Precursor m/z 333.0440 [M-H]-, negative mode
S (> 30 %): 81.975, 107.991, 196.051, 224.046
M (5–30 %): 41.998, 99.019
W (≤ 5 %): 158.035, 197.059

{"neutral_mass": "334.0524", "candidate_formulas": "C12H11ClN8S (-0.9 ppm), C11H21Cl2FN2S2 (+1.7 ppm), C10H20Cl2N2O4S (-2.4 ppm), C17H10N4O2S (-3.5 ppm); 54 CHNOPSFCl formulas within 5 ppm", "formula": "C17H10N4O2S", "groups": "amide; nitrile; benzene ring; furan; thiophene; imidazole", "smiles": "c1cc2nc(-c3ccco3)[nH]c2cc1NC(=O)c1sccc1C#N", "instrument": "Orbitrap ID-X", "collision_energy": "NCE 60%"}
